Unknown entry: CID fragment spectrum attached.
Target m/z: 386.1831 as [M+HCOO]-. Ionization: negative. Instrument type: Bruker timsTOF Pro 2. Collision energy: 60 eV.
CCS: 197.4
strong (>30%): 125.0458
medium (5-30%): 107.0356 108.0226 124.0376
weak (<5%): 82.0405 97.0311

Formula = C18H23N5O2
Smiles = CCc1ccccc1C(=O)N1CCC(n2cnc(C(N)=O)c2N)CC1
